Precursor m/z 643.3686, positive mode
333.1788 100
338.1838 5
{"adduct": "[2M+Na]+", "formula": "C16H26N2O4", "instrument": "Bruker timsTOF Pro 2", "collision_energy": "20/40/60 eV combined", "ccs": "267.8"}
